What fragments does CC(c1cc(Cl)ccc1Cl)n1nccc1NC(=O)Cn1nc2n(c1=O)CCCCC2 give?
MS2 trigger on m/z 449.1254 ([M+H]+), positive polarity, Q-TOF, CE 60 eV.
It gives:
96.0812;20
101.0390;3 (C8H5+)
102.0468;6 (C8H6+)
137.0160;12 (C8H6Cl+)
154.0980;8 (C7H12N3O+)
166.0980;100 (C8H12N3O+)
172.9926;10 (C8H7Cl2+)
CCS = 204.7
